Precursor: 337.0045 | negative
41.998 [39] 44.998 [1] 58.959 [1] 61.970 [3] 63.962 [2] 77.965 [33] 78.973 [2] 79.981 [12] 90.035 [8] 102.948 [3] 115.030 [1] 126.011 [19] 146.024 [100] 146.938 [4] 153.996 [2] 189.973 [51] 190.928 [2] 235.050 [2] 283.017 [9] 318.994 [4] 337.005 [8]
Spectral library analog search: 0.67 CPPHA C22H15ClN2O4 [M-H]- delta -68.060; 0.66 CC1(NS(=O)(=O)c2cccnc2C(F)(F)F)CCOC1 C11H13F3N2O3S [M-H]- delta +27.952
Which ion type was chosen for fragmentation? [M-H]-
Empirical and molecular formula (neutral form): C14H11ClN2O4S
Name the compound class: Isoindolines
Identify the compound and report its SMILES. NS(=O)(=O)c1cc(C2(O)NC(=O)c3ccccc32)ccc1Cl
Assigned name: chlorthalidone
Which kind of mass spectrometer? Orbitrap ID-X, MSn scans merged into one pseudo-MS2
Energy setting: NCE 20/30/40/60 merged
